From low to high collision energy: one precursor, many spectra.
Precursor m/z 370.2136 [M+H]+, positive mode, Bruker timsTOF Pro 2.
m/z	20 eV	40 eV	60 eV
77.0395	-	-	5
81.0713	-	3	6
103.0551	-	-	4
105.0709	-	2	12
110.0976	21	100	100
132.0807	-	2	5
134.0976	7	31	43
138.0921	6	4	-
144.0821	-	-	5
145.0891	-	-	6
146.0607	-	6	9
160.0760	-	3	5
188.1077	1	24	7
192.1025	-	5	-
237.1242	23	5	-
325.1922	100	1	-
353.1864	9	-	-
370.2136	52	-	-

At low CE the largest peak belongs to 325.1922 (C20H25N2O2+); by high CE, 110.0976 (C7H12N+) is largest.
Q: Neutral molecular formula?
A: C21H27N3O3
Q: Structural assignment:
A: Cc1cccc(N2CC(C(=O)N3CC4CCCC4C3C(N)=O)CC2=O)c1C
